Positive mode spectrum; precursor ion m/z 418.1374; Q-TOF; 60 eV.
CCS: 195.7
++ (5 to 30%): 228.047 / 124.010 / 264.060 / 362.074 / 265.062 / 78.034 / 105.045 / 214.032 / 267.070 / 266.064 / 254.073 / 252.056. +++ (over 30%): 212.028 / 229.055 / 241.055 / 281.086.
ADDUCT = [M+H]+
CANDIDATE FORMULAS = C17H24ClN3O7 (-0.4 ppm), C19H23N5O2S2 (+1.9 ppm), C23H19N3O5 (-5.6 ppm); 177 CHNOPSFCl formulas within 10 ppm
FORMULA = C19H23N5O2S2
SMILES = CC(C)(C)NS(=O)(=O)C1(CNc2nc(-c3ccccn3)nc3sccc23)CC1
